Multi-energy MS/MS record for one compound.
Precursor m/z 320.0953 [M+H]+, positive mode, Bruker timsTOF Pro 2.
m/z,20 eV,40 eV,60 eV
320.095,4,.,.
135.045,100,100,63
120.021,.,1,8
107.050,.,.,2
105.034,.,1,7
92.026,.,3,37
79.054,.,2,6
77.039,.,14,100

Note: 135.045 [C8H7O2+] is the top peak at low CE, replaced by 77.039 [C6H5+] once the energy is high.
1. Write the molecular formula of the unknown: C16H17NO4S
2. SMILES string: COc1ccccc1C(=O)NCCS(=O)(=O)c1ccccc1
